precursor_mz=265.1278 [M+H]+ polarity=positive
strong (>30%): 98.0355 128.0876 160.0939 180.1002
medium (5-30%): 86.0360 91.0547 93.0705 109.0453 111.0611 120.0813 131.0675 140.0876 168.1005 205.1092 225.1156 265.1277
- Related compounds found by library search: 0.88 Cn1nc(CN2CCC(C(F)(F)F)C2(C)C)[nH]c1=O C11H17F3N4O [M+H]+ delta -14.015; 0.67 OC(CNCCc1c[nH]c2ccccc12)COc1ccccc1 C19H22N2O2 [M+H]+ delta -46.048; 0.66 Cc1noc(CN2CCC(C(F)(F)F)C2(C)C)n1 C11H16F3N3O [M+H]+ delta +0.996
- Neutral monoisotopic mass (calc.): 264.1198
- Candidate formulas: C10H15F3N4O (+2.8 ppm), C8H12N10O (+3.7 ppm), C12H21FO3S (+3.7 ppm), C8H20N6S2 (+5.4 ppm), C12H16N4O3 (-6.5 ppm); 13 CHNOPSFCl formulas within 10 ppm
- Formula: C10H15F3N4O
- Annotation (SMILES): CC1(C)C(C(F)(F)F)CCN1Cc1nc(=O)[nH][nH]1
- Instrument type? Bruker timsTOF Pro 2
- Energy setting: 40 eV
- CCS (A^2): 152.6
